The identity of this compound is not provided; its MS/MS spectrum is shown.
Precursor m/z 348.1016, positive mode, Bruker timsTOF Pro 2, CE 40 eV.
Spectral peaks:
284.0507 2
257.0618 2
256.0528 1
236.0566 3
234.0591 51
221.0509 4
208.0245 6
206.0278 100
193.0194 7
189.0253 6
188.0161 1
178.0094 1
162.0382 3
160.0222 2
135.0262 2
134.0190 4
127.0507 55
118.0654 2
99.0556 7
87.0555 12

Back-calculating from [M+H]+, 348.1016 - 1.0073 yields a neutral mass of 347.0943 Da.
10 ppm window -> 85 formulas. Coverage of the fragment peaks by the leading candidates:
C8H19ClFN7O3S +0.2 ppm, 98%
C14H11F2N7O2 +0.3 ppm, 98%
C16H17N3O4S +1.0 ppm, 100%
C15H15FN5O2P -1.2 ppm, 97%
C10H18N7O3PS +4.0 ppm, 100%
Equal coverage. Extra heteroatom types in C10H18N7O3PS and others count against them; C16H17N3O4S stands (+1.0 ppm, RDBE 10).
Working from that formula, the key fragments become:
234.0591 C12H12NO2S+, loss of C4H6N2O2
206.0278 C10H8NO2S+, loss of C6H10N2O2
193.0194 C9H7NO2S+, loss of C7H11N2O2
189.0253 C10H7NOS+, loss of C6H11N2O3
127.0507 C5H7N2O2+, loss of C11H11NO2S
99.0556 C4H7N2O+, loss of C12H11NO3S
87.0555 C3H7N2O+, loss of C13H11NO3S
Product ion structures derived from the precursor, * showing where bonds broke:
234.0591 *CNc1ccc2sc(C(=O)OCC)cc2c1
193.0194 *Nc1ccc2sc(C(=O)O*)cc2c1
127.0507 *CC(=O)N1CCNC1=O
87.0555 *N1CCNC1=O
These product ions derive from CCOC(=O)c1cc2cc(NCC(=O)N3CCNC3=O)ccc2s1, molecular formula C16H17N3O4S.
